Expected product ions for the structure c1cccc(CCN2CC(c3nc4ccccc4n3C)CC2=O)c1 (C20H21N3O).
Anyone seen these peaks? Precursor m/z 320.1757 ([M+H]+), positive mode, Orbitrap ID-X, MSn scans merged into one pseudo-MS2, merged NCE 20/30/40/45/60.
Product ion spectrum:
#m/z  相対強度
320.1754  85
187.0865  58
159.0916  10
145.0759  38
134.0963  34
105.0697  100
95.0490  9
79.0541  9
